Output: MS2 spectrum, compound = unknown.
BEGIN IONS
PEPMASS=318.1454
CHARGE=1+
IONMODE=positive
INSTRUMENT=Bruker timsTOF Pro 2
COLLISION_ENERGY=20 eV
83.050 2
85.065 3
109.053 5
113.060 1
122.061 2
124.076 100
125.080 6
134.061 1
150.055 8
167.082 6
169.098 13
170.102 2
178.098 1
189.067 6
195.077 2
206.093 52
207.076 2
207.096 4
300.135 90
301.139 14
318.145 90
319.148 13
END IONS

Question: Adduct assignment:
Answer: [M+H]+
Question: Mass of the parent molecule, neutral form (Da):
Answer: 317.1376
Question: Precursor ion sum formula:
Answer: C16H20N3O4+
Question: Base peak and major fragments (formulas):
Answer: 300.135 C16H18N3O3+; 206.093 C10H12N3O2+; 169.098 C8H13N2O2+; 150.055 C8H8NO2+; 124.076 C7H10NO+
Question: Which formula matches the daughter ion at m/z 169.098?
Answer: C8H13N2O2+
Question: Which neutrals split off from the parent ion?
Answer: H2O (water) to 300.135
Question: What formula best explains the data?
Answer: C16H19N3O4
Question: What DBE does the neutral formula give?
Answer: 9
Question: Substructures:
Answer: amide, methoxy, benzene ring
Question: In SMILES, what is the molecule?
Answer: c1(NC(=O)Cc2noc(C3CCOCC3)n2)ccccc1OC
Question: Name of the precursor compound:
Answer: N-(2-methoxyphenyl)-2-[5-(oxan-4-yl)-1,2,4-oxadiazol-3-yl]acetamide
